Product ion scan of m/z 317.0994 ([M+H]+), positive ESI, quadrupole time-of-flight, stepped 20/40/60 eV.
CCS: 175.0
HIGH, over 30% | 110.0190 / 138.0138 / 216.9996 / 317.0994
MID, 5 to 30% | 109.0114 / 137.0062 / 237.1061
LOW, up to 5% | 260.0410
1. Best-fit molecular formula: C13H20N2O3S2
2. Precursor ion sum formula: C13H21N2O3S2+
3. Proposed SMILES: Cc1sc(C(=O)N2CCNC(C)C2)cc1CS(C)(=O)=O
